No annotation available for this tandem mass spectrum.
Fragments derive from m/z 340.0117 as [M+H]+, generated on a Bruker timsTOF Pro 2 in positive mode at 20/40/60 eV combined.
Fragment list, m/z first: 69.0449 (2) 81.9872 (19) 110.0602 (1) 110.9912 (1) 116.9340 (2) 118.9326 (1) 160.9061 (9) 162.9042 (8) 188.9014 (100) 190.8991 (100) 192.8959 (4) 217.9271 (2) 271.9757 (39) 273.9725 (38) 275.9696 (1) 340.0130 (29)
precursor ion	C13H15BrN3OS+
formula	C13H14BrN3OS
smiles	O=C(c1csc(Br)c1)N1CCCC(n2ccnc2)C1
